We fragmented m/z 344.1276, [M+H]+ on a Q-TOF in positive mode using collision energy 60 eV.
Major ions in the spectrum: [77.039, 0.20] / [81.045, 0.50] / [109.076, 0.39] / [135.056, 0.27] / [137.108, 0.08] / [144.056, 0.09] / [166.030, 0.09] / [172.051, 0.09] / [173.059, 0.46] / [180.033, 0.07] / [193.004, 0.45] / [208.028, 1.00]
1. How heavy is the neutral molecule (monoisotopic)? 343.1200
2. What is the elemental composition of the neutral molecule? C17H18ClN5O
3. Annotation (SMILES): CCn1nc(C2CC2)cc1C(=O)Nc1nc2cccc(Cl)c2n1C
